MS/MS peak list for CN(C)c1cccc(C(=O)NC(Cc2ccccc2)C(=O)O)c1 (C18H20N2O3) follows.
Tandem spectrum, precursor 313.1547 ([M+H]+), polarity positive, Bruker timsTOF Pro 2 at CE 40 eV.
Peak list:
mz,intensity,formula
120.0812,100,C8H10N+
134.0604,88,C8H8NO+
150.0792,58,C8H10N2O+
148.0763,56,C9H10NO+
106.0656,23,C7H8N+
149.0734,18,C8H9N2O+
79.0551,9,C6H7+
105.0574,8,C7H7N+
77.0394,6,C6H5+
267.1502,6,C17H19N2O+
91.0545,6,C7H7+
151.0638,5,C8H9NO2+
CCS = 183.8
